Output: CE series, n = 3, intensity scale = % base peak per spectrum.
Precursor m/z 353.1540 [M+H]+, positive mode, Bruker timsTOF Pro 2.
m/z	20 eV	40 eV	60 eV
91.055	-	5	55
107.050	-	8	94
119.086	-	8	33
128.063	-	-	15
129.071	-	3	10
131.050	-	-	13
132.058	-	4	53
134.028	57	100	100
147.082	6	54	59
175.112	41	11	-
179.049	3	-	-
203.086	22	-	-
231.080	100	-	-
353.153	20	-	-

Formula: C17H24N2O4S
Smiles: CCOc1ccc(C2CCCN2C(=O)CN2CCCS2(=O)=O)cc1
